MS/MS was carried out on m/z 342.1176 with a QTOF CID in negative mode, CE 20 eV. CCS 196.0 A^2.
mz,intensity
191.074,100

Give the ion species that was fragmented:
[M-H]-
Mass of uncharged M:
343.1245
Candidate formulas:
C17H15F2N5O (+1.2 ppm), C16H22FNO4S (-1.4 ppm), C9H19F2N7O3S (+3.1 ppm), C12H18FN7O2S (+6.4 ppm), C11H20ClF2N5O3 (+7.6 ppm); 63 CHNOPSFCl formulas within 10 ppm
What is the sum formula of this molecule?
C17H15F2N5O
Can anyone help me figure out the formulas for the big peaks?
191.074 C9H8FN4-
Enter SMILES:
O=C(NCc1cccc(F)c1)NCc1nc(-c2ccc(F)cc2)n[nH]1
